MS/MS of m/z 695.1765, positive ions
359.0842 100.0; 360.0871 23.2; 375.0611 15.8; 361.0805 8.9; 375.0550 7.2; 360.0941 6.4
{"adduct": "[2M+Na]+", "neutral_mass": "336.0944", "formula": "C16H17FN2O3S", "instrument": "Bruker timsTOF Pro 2", "collision_energy": "stepped 20/40 eV", "ccs": "238.4"}
